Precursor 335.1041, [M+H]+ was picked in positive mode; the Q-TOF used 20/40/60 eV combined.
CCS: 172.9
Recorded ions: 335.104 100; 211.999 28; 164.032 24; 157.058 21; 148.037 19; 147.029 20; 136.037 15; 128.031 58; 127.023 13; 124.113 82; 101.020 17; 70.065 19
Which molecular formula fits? C14H17F3N2O2S
Top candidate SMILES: CN(CC1CC=CCC1)S(=O)(=O)c1ccc(C(F)(F)F)nc1
